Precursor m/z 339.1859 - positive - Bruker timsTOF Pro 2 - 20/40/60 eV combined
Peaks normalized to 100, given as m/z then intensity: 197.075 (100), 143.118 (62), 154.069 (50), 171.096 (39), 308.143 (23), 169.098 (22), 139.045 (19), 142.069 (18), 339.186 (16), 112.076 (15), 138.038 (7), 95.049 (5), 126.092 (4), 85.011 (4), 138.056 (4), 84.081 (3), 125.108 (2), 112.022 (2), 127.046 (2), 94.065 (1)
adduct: [M+H]+
neutral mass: 338.1776
formula: C16H26N4O2S
fragments: 308.143 C15H22N3O2S+; 197.075 C9H13N2OS+; 171.096 C8H15N2S+; 169.098 C8H13N2O2+; 154.069 C8H12NS+; 143.118 C7H15N2O+; 142.069 C7H12NS+; 139.045 C7H9NS+
smiles: CNC(=O)C1CCCC1NC(=O)NCCc1csc(C(C)C)n1
name: N-methyl-2-[({2-[2-(propan-2-yl)-1,3-thiazol-4-yl]ethyl}carbamoyl)amino]cyclopentane-1-carboxamide
